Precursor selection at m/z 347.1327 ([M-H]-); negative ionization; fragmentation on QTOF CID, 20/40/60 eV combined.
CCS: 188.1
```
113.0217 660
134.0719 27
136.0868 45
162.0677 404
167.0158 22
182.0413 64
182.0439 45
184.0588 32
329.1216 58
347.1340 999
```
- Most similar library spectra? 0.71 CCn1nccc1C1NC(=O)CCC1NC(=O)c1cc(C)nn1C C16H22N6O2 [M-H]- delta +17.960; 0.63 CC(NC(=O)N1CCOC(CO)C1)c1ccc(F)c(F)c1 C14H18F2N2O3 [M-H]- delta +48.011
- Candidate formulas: C8H20F3N8O2P (+0.2 ppm), C17H18F2N4O2 (+0.6 ppm), C16H25FO5S (-2.0 ppm), C12H24F3N2O4P (-7.5 ppm); 74 CHNOPSFCl formulas within 10 ppm
- Which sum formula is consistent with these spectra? C17H18F2N4O2
- Fragment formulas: 329.1216 C17H15F2N4O-, 182.0439 C9H6F2NO-, 162.0677 C8H8N3O-, 136.0868 C7H10N3-, 113.0217 C6H3F2-
- SMILES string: CC(NC(=O)C(=O)NC1CCc2[nH]ncc2C1)c1ccc(F)c(F)c1
